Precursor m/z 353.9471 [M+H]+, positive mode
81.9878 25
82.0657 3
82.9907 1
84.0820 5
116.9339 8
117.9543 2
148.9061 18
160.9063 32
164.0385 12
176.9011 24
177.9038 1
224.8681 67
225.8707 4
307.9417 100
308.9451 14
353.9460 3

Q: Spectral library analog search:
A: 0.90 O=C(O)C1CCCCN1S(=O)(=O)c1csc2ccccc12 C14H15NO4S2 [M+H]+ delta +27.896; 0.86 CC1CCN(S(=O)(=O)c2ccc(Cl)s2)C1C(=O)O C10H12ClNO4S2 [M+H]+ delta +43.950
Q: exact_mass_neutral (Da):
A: 352.9391
Q: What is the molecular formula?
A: C10H12BrNO4S2
Q: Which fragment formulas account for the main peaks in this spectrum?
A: 307.9417 C9H11BrNO2S2+, 224.8681 C4H2BrO2S2+, 164.0385 C5H10NO3S+, 160.9063 C4H2BrS+, 84.0820 C5H10N+, 82.0657 C5H8N+, 81.9878 C4H2S+
Q: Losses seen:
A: CH2O2 (formic acid (or H2O + CO)) to 307.9417
Q: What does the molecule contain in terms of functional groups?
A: carboxylic acid, sulfonamide, pyrrolidine, thiophene, aryl bromide
Q: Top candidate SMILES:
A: CC1CCC(C(=O)O)N1S(=O)(=O)c1sccc1Br
Q: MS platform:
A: Bruker timsTOF Pro 2
Q: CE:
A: 20/40/60 eV combined
Q: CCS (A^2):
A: 154.9
